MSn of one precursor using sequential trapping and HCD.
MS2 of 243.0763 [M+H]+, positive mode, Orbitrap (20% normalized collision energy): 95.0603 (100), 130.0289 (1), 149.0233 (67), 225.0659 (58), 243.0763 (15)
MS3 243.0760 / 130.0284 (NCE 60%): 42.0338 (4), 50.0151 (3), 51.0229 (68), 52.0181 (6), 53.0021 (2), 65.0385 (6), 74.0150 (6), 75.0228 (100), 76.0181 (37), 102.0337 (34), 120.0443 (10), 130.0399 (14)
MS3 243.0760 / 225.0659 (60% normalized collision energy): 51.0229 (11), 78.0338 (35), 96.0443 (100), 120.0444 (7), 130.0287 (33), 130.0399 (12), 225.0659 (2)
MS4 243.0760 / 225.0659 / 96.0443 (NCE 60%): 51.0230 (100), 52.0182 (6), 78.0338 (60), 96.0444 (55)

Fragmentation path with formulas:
C13H11N2O3+, minus C5H7NO2 gives C8H4NO+
C13H11N2O3+, minus H2O gives C13H9N2O2+
1. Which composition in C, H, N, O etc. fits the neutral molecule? C13H10N2O3
2. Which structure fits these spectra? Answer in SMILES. O=C(O)c1ccccc1C(=O)Nc1ccccn1
